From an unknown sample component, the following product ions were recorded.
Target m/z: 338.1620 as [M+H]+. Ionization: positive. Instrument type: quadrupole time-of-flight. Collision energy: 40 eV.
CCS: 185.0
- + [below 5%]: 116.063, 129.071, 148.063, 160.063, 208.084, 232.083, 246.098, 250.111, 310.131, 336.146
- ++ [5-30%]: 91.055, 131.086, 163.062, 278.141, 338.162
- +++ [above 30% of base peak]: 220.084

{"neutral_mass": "337.1539", "precursor_ion": "C18H20N5O2+", "fragments": "278.141 C16H16N5+, 232.083 C10H10N5O2+, 220.084 C9H10N5O2+, 208.084 C8H10N5O2+, 163.062 C7H7N4O+, 160.063 C7H6N5+, 131.086 C10H11+, 91.055 C7H7+", "diagnostic_ions": "91.055 = benzyl/tropylium", "formula": "C18H19N5O2", "rdbe": "12", "groups": "ester; methoxy; aniline nitrogen; benzene ring; pyrrolidine; pyrazole; pyrimidine", "name": "methyl 2-[4-(3-phenylpyrrolidin-1-yl)-1H-pyrazolo[3,4-d]pyrimidin-1-yl]acetate", "smiles": "COC(=O)Cn1ncc2c(N3CCC(c4ccccc4)C3)ncnc21"}
